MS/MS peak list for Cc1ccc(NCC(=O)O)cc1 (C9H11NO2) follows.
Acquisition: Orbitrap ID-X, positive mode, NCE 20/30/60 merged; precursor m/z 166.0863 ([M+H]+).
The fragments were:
#Mass	int	label
65.0383	62
91.0539	327	C7H7+
92.0618	64	C7H8+
106.0649	339	C7H8N+
107.0726	202	C7H9N+
120.0804	999	C8H10N+
166.0861	55	C9H12NO2+
